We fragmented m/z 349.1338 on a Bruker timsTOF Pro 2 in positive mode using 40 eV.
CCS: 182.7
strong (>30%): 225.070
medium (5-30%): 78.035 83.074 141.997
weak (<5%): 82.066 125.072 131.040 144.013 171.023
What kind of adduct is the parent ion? [M+H]+
Can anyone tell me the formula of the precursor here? C16H21N4O3S+
Major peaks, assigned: 225.070 C10H13N2O2S+; 141.997 C5H4NO2S+; 78.035 C5H4N+
Which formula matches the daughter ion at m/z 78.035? C5H4N+
Fragment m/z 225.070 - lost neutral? C6H8N2O
Molecular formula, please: C16H20N4O3S
2D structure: O=S(=O)(c1cccnc1)N1CCCCC1c1nnc(C2CCC2)o1
